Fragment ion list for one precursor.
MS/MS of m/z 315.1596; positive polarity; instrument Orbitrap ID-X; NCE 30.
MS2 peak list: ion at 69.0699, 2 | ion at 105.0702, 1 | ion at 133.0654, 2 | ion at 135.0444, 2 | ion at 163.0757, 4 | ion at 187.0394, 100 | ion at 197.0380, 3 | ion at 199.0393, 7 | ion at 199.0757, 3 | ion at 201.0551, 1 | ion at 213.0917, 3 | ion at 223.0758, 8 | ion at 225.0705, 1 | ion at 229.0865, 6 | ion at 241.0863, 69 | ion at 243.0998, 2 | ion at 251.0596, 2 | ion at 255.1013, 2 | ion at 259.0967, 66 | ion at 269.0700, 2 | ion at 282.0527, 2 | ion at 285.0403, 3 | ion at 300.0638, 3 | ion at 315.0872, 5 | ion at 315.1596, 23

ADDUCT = [M+H]+
NEUTRAL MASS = 314.1518
PRECURSOR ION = C19H23O4+
FRAGMENTS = 259.0967 C15H15O4+, 241.0863 C15H13O3+, 223.0758 C15H11O2+, 199.0393 C12H7O3+, 187.0394 C11H7O3+
NEUTRAL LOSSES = C4H8 (butene) to 259.0967
FORMULA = C19H22O4
RDBE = 9
CLASS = Phenylpropanoids and polyketides > Coumarins and derivatives > Furanocoumarins
GROUPS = alcohol, benzene ring, prenyl
SMILES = CC(C)=CCc1c2c(cc3ccc(=O)oc13)CC(C(C)(C)O)O2
